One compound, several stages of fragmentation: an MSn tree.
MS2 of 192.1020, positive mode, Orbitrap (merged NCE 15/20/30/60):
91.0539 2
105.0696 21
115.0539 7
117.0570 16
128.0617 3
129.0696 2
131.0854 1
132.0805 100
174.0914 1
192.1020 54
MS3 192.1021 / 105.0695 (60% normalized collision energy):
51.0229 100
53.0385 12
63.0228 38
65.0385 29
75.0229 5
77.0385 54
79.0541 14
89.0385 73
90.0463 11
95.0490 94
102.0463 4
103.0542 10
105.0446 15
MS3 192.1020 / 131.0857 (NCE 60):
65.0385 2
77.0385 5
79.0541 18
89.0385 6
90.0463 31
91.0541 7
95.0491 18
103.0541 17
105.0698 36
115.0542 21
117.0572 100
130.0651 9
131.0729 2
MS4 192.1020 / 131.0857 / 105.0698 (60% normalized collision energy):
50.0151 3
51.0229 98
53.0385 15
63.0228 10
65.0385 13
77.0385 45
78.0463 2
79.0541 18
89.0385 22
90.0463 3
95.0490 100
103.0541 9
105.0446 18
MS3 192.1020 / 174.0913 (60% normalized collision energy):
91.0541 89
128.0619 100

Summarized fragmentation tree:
C11H14NO2+, minus C3H5NO2 gives C8H9+
C11H14NO2+, minus CH3NO2 gives C10H11+, minus C2H2 gives C8H9+
C11H14NO2+, minus H2O gives C11H12NO+
1. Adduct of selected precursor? [M+H]+
2. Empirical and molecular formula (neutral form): C11H13NO2
3. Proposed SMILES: O=C(O)CC1NCCc2ccccc21
